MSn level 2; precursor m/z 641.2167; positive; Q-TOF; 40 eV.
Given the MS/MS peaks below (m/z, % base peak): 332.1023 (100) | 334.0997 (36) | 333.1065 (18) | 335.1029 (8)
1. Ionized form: [2M+Na]+
2. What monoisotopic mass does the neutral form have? 309.1132
3. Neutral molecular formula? C16H20ClNO3
4. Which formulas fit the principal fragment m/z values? 332.1023 C16H20ClNNaO3+
